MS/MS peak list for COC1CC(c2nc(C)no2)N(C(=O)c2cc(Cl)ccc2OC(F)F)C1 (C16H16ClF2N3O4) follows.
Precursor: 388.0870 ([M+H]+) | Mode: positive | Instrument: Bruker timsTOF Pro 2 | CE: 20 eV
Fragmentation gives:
# mz | Intensity
204.987 | 81
214.099 | 35
258.033 | 7
304.056 | 27
368.082 | 100
388.088 | 24
Collision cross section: 178.8
